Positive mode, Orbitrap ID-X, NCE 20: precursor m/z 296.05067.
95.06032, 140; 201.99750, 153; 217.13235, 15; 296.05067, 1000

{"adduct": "[M+H]+", "formula": "C11H14BrN5", "smiles": "Cc1nc(C)c(Br)c(NCCc2ccn[nH]2)n1"}
